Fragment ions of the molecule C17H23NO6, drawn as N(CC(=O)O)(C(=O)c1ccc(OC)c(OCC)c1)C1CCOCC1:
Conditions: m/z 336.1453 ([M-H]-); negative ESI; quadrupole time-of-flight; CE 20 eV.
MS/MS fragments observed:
Ion m/z|abundance|annotation
336.1469|100|C17H22NO6-
292.1567|10|C16H22NO4-
277.1323|7|C15H19NO4-
263.1171|20|C14H17NO4-
262.1457|9|C15H20NO3-
262.1097|31|C14H16NO4-
248.0931|7|C13H14NO4-
244.1353|8|C15H18NO2-
233.1053|3|
208.0986|31|C11H14NO3-
207.1030|9|
193.0869|6|C11H13O3-
192.0665|14|C10H10NO3-
151.0766|11|C9H11O2-
